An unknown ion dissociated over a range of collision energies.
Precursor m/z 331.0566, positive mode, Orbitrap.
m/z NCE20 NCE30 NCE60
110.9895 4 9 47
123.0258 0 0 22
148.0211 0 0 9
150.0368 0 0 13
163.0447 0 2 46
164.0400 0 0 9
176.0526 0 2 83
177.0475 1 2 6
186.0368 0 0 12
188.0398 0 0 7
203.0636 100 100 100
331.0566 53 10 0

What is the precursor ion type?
[M+H]+
Based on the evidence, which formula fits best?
C16H14N2O2S2
Enter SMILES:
Cc1cccc2sc(N3CC(OC(=O)c4ccsc4)C3)nc12
